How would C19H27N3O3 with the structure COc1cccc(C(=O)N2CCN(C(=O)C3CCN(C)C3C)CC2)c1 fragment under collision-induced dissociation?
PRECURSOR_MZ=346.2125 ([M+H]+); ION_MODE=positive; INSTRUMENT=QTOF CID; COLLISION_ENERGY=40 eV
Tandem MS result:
| ProductMz | abundance |
| ----- | ----- |
| 69.033 | 18 |
| 69.070 | 35 |
| 77.039 | 4 |
| 83.073 | 3 |
| 96.081 | 9 |
| 98.097 | 61 |
| 107.049 | 14 |
| 108.081 | 3 |
| 124.076 | 14 |
| 126.092 | 100 |
| 135.044 | 90 |
| 204.103 | 9 |
| 221.128 | 8 |
| 315.170 | 5 |
| 344.198 | 2 |
| 346.212 | 11 |
Ion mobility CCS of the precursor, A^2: 183.4
